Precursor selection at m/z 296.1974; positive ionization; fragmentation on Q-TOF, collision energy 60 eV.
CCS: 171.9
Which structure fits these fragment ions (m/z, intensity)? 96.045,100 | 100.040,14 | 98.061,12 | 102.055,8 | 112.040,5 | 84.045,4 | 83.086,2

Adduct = [M+H]+
Formula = C15H25N3O3
Smiles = Cc1cnc(COCC(=O)NCCN2CCCC2(C)C)o1
Name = N-[2-(2,2-dimethylpyrrolidin-1-yl)ethyl]-2-[(5-methyl-1,3-oxazol-2-yl)methoxy]acetamide
